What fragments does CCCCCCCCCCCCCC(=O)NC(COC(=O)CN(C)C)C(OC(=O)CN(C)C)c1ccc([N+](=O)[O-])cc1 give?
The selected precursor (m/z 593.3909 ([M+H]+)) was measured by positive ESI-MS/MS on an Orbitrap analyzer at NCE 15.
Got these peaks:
(58.065) 15 C3H8N+; (104.070) 51 C4H10NO2+; (387.265) 5 C23H35N2O3+; (490.327) 100 C27H44N3O5+; (593.392) 8 C31H53N4O7+
